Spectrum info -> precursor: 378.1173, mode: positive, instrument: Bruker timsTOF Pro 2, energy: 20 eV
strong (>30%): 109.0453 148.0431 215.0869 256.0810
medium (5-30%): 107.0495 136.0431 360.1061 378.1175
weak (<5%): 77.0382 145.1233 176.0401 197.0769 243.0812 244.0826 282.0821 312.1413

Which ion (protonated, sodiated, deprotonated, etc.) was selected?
[M+H]+
Formula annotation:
C19H20FNO4S
List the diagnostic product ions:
109.0453 = fluorobenzyl
rdbe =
10
Write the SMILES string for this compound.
c1cc(F)cc(CN(C(=O)COc2ccccc2)C2CCS(=O)(=O)C2)c1
